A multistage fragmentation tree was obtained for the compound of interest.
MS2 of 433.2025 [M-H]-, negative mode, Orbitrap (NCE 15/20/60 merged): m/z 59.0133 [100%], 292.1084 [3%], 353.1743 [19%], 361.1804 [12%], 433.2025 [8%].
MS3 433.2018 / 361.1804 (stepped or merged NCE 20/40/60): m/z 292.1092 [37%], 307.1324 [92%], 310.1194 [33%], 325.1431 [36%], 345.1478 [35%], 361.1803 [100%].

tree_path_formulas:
C24H30FO6-, minus FH5O3 gives C24H25O3-
Elemental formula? C24H31FO6. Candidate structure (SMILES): CC(=O)OCC(=O)C1(O)C(C)CC2C3CCC4=CC(=O)C=CC4(C)C3(F)C(O)CC21C. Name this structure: Dexamethasone acetate.
